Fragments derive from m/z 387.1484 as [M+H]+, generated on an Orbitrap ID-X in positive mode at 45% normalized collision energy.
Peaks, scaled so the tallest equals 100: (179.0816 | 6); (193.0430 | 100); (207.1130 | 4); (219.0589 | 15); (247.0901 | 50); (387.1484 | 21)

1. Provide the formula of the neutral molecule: C19H22N4O3S
2. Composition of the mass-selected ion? C19H23N4O3S+
3. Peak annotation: 247.0901 C13H15N2OS+; 219.0589 C11H11N2OS+; 207.1130 C11H15N2O2+; 193.0430 C9H9N2OS+; 179.0816 C9H11N2O2+
4. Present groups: imide; methoxy; urea; benzene ring; piperidine; thiazole
5. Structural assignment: COc1ccc2sc(N3CCC(N4CC(=O)N(C5CC5)C4=O)CC3)nc2c1
